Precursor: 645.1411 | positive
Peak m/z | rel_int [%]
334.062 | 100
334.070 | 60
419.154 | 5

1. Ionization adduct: [2M+Na]+
2. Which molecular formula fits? C13H17N3O2S2
3. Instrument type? Bruker timsTOF Pro 2
4. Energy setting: 20 eV
5. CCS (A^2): 229.0
